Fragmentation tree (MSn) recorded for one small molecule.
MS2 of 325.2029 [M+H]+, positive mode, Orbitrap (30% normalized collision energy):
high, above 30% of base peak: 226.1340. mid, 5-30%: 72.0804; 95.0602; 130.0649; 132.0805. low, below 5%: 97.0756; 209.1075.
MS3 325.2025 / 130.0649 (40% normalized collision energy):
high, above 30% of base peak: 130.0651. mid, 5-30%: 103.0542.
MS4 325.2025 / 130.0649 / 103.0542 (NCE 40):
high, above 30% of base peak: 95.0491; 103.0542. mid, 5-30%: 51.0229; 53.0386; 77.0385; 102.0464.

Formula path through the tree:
C19H25N4O+, minus C10H17N3O gives C9H8N+, minus CHN gives C8H7+
formula	C19H24N4O
smiles	Cc1cc(CN2Cc3ccccc3CC2C(=O)N2CCCC2)n[nH]1
